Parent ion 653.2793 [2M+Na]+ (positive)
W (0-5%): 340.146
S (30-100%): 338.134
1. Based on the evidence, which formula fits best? C16H20F3NO2
2. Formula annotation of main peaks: 338.134 C16H20F3NNaO2+
3. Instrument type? Bruker timsTOF Pro 2
4. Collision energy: 20 eV
5. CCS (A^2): 228.3
